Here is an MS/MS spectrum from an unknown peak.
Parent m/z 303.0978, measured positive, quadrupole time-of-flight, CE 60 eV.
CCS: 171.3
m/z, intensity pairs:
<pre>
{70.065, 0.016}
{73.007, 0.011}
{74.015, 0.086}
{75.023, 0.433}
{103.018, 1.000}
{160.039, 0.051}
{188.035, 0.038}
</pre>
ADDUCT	[M+H]+
FORMULA	C15H14N2O5
SMILES	N1(C)C(=O)c2ccc(C(=O)N3CCCC3C(=O)O)cc2C1=O
NAME	(2S)-1-(2-methyl-1,3-dioxo-2,3-dihydro-1H-isoindole-5-carbonyl)pyrrolidine-2-carboxylic acid
